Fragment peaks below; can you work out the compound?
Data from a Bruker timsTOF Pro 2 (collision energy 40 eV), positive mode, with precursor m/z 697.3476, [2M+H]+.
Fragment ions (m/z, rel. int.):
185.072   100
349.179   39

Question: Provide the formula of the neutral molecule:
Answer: C19H20N6O
Question: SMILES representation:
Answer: C1CN(C(=O)c2cn(C)nc2-c2ccccc2)CCN1c1cnccn1
